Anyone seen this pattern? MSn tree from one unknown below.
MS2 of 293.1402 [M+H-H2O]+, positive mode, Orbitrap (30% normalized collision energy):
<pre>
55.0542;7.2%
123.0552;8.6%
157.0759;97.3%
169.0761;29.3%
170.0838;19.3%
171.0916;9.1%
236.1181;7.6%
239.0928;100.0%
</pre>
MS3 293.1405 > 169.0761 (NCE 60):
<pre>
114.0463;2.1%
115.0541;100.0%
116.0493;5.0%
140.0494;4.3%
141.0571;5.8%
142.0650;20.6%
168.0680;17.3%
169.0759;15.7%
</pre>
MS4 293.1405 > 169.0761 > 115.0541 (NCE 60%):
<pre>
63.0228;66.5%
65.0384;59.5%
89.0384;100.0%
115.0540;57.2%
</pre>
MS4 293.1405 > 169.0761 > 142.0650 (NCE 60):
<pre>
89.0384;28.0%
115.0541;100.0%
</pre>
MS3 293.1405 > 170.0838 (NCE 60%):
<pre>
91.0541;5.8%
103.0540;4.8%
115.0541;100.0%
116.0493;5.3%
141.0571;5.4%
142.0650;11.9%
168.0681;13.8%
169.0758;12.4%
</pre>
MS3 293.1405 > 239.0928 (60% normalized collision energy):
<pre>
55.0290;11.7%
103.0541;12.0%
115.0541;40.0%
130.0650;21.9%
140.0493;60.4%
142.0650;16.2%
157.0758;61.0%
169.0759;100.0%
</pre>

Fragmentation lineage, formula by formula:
C17H17N4O+ -(C6H8N2O)-> C11H9N2+ -(C2H2N2)-> C9H7+
C17H17N4O+ -(C6H8N2O)-> C11H9N2+ -(CHN)-> C10H8N+
C17H17N4O+ -(C6H7N2O)-> C11H10N2+
C17H17N4O+ -(C4H6)-> C13H11N4O+
Deduce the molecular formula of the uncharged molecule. C17H18N4O2
What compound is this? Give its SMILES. OC(c1ccccc1)c1cnn(Cc2nc(CC3CC3)no2)c1
